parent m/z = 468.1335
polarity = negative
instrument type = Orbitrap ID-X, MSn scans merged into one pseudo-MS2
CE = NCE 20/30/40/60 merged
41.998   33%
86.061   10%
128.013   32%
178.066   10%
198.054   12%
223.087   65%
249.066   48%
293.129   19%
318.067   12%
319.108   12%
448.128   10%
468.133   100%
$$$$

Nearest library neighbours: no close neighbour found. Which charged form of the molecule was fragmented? [M-H]-. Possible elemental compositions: C23H29Cl2NO5 (-3.2 ppm), C28H21F2N3S (-3.5 ppm), C22H20F5N3O3 (-3.6 ppm), C16H21FN9O5P (+4.4 ppm); 148 CHNOPSFCl formulas within 5 ppm. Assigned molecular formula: C22H20F5N3O3. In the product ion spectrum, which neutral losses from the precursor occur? FH (hydrogen fluoride) to 448.128. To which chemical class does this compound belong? Benzazepines / Dibenzazepines. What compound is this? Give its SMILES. CC(C)(C(=O)NCC(F)(F)C(F)(F)F)C(=O)NC1C(=O)Nc2ccccc2-c2ccccc21.
